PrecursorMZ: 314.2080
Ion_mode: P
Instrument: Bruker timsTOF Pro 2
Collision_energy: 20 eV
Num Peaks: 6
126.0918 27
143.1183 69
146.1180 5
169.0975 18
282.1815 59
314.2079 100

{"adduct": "[M+H]+", "neutral_mass": "313.2002", "candidate_formulas": "C15H27N3O4 (+1.8 ppm), C13H29F2N3OS (+2.5 ppm), C15H30ClF2NO (+7.4 ppm); 15 CHNOPSFCl formulas within 10 ppm", "formula": "C15H27N3O4", "fragments": "282.1815 C14H24N3O3+; 169.0975 C8H13N2O2+; 146.1180 C7H16NO2+; 143.1183 C7H15N2O+; 126.0918 C7H12NO+", "groups": "amide, methoxy, urea, piperidine", "smiles": "COCC(NC(=O)N1CCCC(CC(N)=O)C1)C1CCCO1"}
